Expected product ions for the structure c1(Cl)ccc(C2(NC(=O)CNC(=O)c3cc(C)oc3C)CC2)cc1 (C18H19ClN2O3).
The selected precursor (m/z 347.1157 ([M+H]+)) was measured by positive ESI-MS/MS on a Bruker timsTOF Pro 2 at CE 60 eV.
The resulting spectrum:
strong (>30%): 123.0447 [C7H7O2+]
medium (5-30%): 81.0341 [C5H5O+] 115.0541 [C9H7+]
weak (<5%): 95.0499 [C6H7O+] 116.0620 [C9H8+]
Ion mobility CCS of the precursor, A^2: 188.7
